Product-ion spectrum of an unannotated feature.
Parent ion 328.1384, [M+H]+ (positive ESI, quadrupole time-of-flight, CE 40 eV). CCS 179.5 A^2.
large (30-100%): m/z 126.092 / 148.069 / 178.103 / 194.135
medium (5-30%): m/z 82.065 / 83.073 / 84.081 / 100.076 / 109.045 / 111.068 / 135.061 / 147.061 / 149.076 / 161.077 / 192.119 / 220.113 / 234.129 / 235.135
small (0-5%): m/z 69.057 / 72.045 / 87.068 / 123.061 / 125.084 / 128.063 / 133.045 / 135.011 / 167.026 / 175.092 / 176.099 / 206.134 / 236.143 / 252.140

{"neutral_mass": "327.1304", "precursor_ion": "C16H23FNO3S+", "fragments": "194.135 C12H17FN+; 192.119 C12H15FN+; 178.103 C11H13FN+; 148.069 C10H9F+; 147.061 C10H8F+; 135.061 C9H8F+; 126.092 C7H12NO+; 109.045 C7H6F+", "diagnostic_ions": "109.045 = fluorobenzyl; 84.081 = tetrahydropyridinium (piperidine type)", "formula": "C16H22FNO3S", "rdbe": "6", "groups": "amide, benzene ring, piperidine, aryl fluoride", "smiles": "CCS(=O)(=O)CC(=O)N1CCC(Cc2cccc(F)c2)CC1"}
